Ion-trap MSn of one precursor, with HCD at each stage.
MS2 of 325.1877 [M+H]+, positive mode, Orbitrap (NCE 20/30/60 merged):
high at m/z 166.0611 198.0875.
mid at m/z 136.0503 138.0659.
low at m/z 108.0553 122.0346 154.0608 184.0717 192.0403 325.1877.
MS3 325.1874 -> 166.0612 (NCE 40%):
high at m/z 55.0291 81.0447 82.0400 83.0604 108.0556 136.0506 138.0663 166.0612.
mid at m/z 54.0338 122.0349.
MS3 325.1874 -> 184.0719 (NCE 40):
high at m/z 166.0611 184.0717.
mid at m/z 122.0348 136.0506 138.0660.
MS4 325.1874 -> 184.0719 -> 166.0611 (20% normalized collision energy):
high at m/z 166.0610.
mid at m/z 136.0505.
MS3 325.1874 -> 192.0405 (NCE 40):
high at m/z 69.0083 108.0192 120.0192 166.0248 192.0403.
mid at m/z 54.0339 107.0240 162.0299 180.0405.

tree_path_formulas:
C15H25N4O4+ -(C8H17NO2)-> C7H8N3O2+
C15H25N4O4+ -(C8H15NO)-> C7H10N3O3+ -(H2O)-> C7H8N3O2+
C15H25N4O4+ -(C7H19NO)-> C8H6N3O3+
FORMULA: C15H24N4O4
SMILES: COC(=O)c1c(NC(=O)NCCCC(C)C)nc2n1CCOC2
